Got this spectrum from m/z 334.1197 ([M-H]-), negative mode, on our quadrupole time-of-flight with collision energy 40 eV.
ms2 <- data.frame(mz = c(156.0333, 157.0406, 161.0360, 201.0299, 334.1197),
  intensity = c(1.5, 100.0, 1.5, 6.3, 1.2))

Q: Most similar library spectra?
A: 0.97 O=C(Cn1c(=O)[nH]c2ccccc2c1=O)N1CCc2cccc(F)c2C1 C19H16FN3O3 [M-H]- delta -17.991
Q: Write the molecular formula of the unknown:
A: C19H17N3O3
Q: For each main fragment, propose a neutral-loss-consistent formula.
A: 201.0299 C10H5N2O3-; 157.0406 C9H5N2O-
Q: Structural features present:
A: amide; benzene ring; pyrimidine
Q: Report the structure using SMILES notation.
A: O=C(Cn1c(=O)[nH]c2ccccc2c1=O)N1CCc2ccccc2C1
